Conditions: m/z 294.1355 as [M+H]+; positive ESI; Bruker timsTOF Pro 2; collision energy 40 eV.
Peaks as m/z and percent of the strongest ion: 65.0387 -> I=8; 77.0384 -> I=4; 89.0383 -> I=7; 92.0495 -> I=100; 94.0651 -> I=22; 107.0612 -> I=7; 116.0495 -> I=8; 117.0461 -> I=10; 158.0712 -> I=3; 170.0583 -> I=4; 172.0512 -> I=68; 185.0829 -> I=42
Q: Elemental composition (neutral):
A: C16H15N5O
Q: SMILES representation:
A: CN(Cc1cccnc1)C(=O)c1cnn(-c2ccccc2)n1
Q: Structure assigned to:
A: N-methyl-2-phenyl-N-[(pyridin-3-yl)methyl]-2H-1,2,3-triazole-4-carboxamide
